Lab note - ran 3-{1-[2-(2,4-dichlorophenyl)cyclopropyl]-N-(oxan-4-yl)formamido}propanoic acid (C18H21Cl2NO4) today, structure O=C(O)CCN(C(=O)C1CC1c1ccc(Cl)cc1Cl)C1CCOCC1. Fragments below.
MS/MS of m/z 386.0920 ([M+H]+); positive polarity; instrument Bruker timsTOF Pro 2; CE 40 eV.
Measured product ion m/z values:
strong (>30%): 178.019
medium (5-30%): 212.988 177.011 174.113 149.016
weak (<5%): 184.993 150.023 114.093
CCS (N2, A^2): 187.0
